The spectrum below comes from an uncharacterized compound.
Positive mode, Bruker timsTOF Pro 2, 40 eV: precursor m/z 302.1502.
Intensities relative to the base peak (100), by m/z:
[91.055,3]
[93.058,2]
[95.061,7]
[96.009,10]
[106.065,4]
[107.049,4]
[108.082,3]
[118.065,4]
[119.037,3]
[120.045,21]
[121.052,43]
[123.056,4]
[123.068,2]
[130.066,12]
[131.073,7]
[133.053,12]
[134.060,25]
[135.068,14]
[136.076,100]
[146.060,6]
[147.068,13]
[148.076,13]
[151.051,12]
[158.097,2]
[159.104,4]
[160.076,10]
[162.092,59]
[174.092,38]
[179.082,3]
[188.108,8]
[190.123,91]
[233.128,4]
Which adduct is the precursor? [M+H]+
Molecule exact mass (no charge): 301.1426
Main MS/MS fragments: 190.123 C12H16NO+, 174.092 C11H12NO+, 162.092 C10H12NO+, 136.076 C8H10NO+, 135.068 C8H9NO+, 134.060 C8H8NO+, 121.052 C7H7NO+, 120.045 C7H6NO+
Which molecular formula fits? C16H19N3O3
What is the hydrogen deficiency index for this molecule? 9
What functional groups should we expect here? amide, methoxy, aniline nitrogen, benzene ring, piperidine
Candidate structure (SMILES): COc1ccccc1N1CCC(NC(=O)c2ccon2)CC1
